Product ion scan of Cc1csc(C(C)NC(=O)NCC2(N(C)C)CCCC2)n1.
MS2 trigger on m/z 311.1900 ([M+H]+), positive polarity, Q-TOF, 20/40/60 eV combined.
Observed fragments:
73.0111:7 79.0544:3 81.0703:8 98.0971:3 126.0381:91 128.0341:4 143.0649:12 143.1551:6 169.0438:6 169.1346:100 266.1326:7 311.1905:23
Collision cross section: 172.3
